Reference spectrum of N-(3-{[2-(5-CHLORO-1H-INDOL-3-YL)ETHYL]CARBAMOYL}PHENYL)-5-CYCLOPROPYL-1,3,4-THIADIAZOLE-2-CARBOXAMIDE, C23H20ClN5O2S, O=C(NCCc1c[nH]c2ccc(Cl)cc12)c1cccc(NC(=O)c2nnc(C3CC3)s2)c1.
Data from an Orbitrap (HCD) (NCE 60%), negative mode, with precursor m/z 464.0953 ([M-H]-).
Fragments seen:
41.9980:232[CNO-] 57.9751:999 161.0347:534 164.0264:21 338.0689:31
